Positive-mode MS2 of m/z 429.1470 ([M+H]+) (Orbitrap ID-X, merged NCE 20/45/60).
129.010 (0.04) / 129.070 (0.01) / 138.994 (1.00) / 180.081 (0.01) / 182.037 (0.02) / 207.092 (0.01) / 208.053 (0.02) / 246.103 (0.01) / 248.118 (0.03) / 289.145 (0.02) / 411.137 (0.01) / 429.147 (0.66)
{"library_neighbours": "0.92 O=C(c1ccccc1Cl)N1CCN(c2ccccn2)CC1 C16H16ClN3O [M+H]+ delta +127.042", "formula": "C25H21ClN4O", "fragments": "138.994 C7H4ClO+", "smiles": "O=C(c1ccc(Cl)cc1)N1CCN(c2ccc(-c3ccc4ccccc4c3)nn2)CC1"}
